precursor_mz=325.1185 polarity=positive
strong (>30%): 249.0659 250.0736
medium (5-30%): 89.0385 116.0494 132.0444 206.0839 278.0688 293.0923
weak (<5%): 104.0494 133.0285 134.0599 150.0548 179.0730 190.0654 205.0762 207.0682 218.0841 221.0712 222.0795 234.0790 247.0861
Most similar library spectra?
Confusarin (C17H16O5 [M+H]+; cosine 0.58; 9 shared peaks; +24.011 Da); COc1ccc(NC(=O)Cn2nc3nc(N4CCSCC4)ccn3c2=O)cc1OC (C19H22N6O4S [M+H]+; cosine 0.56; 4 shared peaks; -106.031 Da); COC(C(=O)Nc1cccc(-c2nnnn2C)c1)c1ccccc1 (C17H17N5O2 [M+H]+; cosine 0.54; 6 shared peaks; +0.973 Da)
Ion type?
[M+H]+
Which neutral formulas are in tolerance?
C18H16N2O4 (+0.7 ppm), C15H20ClF3O2 (+2.6 ppm), C13H17ClN6O2 (+3.3 ppm); 30 CHNOPSFCl formulas within 5 ppm
Write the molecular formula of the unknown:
C18H16N2O4
Can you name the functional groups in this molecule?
ester, phenol, methoxy, benzene ring, imidazole
Assigned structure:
COC(=O)c1ncn(-c2ccc(OC)cc2)c1-c1ccccc1O
MS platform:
Orbitrap ID-X
Energy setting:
NCE 60
